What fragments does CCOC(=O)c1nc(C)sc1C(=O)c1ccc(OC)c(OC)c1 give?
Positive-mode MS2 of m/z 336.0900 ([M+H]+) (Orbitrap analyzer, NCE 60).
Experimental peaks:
| m/z | rel. int. | ion |
|---|---|---|
| 246.022 | 100 | C12H8NO3S+ |
| 274.017 | 63 | C13H8NO4S+ |
| 229.019 | 43 | C12H7NO2S+ |
| 275.025 | 32 | C13H9NO4S+ |
| 165.055 | 29 | C9H9O3+ |
| 201.024 | 15 | C11H7NOS+ |
| 218.027 | 13 | C11H8NO2S+ |
| 260.001 | 11 | C12H6NO4S+ |
| 290.048 | 11 | C14H12NO4S+ |
| 245.014 | 10 | C12H7NO3S+ |
| 178.008 | 10 |  |
| 141.996 | 9 | C5H4NO2S+ |
| 247.030 | 9 | C12H9NO3S+ |
| 217.019 | 9 | C11H7NO2S+ |
| 206.003 | 8 |  |
| 58.995 | 7 |  |
| 150.013 | 6 |  |
| 261.009 | 6 | C12H7NO4S+ |
| 204.995 | 5 |  |
| 257.014 | 5 | C13H7NO3S+ |
